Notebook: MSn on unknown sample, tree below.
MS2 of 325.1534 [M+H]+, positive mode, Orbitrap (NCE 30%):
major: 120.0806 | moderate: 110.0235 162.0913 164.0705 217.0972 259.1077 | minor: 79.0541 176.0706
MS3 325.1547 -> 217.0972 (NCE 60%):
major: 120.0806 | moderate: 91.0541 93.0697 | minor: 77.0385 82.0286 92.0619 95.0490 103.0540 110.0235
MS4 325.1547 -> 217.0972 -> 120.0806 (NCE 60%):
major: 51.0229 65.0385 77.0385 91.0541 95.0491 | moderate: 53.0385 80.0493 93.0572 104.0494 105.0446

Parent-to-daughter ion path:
C19H21N2O3+ -(C7H8O)-> C12H13N2O2+ -(C4H3NO2)-> C8H10N+
{"formula": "C19H20N2O3", "name": "N-[(1,3-dioxo-1,3,3a,4,7,7a-hexahydro-2H-4,7-methanoisoindol-2-yl)methyl]-N-(4-methylphenyl)acetamide", "smiles": "CC(=O)N(CN1C(=O)C2C3C=CC(C3)C2C1=O)c1ccc(C)cc1"}
